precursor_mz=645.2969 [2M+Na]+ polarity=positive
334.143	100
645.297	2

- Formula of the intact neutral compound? C16H22FNO4
- Instrument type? Bruker timsTOF Pro 2
- Which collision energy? 20 eV
- CCS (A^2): 234.7
